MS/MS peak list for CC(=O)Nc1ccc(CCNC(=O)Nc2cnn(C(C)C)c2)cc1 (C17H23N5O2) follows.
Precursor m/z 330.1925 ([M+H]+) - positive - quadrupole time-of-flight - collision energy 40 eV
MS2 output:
+++ 30-100%: m/z 84.056 [C3H6N3+],120.081 [C8H10N+],126.103 [C6H12N3+]
++ 5-30%: m/z 110.035 [C4H4N3O+],162.092 [C10H12NO+]
+ 0-5%: m/z 103.055 [C8H7+],121.066,144.082 [C10H10N+],152.082 [C7H10N3O+],205.097 [C11H13N2O2+]
Collision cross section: 175.4
